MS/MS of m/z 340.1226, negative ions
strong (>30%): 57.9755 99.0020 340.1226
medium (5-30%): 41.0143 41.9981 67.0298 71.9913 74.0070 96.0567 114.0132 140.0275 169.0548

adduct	[M-H]-
candidate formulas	C12H19F4N5S (+0.4 ppm), C10H21F5N3O2P (+2.1 ppm), C11H24ClN5O3S (+3.0 ppm), C17H16FN5O2 (+3.1 ppm), C17H19N5OS (-3.4 ppm); 27 CHNOPSFCl formulas within 5 ppm
formula	C17H19N5OS
precursor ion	C17H18N5OS-
fragments	169.0548 C6H9N4S-, 114.0132 C3H4N3S-, 99.0020 C3H3N2S-, 67.0298 C3H3N2-, 41.9981 CNO-
diagnostic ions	41.9981 = cyanate
rdbe	11
smiles	c1cccc2c(CC(=O)NC3CN(c4nnc(C)s4)C3)cn(C)c12
instrument	Orbitrap ID-X, MSn scans merged into one pseudo-MS2
collision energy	stepped or merged NCE 20/30/40/60
